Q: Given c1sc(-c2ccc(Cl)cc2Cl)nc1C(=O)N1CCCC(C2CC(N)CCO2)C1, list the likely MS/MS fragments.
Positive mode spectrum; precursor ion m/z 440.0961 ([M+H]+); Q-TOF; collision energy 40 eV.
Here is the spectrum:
peak_mz | 255.939 | 351.013 | 273.950 | 369.024 | 367.044 | 284.965 | 423.074 | 393.059 | 422.086 | 272.966 | 121.102 | 324.997 | 93.070
Abundance | 999 | 374 | 130 | 77 | 60 | 40 | 38 | 33 | 28 | 25 | 21 | 21 | 21
ion | C10H4Cl2NOS+ | C16H13Cl2N2OS+ | - | C16H15Cl2N2O2S+ | C17H17Cl2N2OS+ | C11H7Cl2N2OS+ | C20H21Cl2N2O2S+ | C19H19Cl2N2OS+ | C20H22Cl2N3OS+ | C10H7Cl2N2OS+ | C9H13+ | C14H11Cl2N2OS+ | C7H9+
Ion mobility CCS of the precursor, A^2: 198.2
